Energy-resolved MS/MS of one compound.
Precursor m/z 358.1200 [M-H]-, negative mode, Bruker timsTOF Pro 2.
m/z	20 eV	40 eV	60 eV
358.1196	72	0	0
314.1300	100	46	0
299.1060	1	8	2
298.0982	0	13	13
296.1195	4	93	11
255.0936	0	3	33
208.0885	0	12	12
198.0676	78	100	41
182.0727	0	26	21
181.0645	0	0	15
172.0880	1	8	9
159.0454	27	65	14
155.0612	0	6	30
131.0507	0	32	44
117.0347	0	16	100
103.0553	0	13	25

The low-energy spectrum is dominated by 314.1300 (C20H16N3O-), the high-energy spectrum by 117.0347 (C8H5O-).
1. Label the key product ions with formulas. 314.1300 C20H16N3O-, 298.0982 C19H12N3O-, 198.0676 C11H8N3O-, 182.0727 C11H8N3-, 159.0454 C10H7O2-, 155.0612 C10H7N2-, 131.0507 C9H7O-, 117.0347 C8H5O-
2. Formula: C21H17N3O3
3. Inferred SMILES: Cc1ccc(-c2ncc[nH]2)cc1NC(=O)c1c(C)c2ccccc2oc1=O
4. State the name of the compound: N-[5-(1H-imidazol-2-yl)-2-methylphenyl]-4-methyl-2-oxo-2H-chromene-3-carboxamide
